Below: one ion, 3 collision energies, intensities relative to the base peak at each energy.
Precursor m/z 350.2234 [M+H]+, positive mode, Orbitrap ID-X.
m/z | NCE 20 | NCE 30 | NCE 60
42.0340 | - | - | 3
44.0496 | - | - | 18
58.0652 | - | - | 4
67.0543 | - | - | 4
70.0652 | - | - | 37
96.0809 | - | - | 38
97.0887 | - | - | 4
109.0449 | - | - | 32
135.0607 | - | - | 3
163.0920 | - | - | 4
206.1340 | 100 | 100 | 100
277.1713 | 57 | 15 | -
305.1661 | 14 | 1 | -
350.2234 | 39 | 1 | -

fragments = 305.1661 C17H22FN2O2+, 277.1713 C16H22FN2O+, 206.1340 C13H17FN+, 109.0449 C7H6F+, 96.0809 C6H10N+, 70.0652 C4H8N+, 44.0496 C2H6N+
formula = C19H28FN3O2
smiles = CC(NC(=O)CN1CCC(Cc2cccc(F)c2)CC1)C(=O)N(C)C
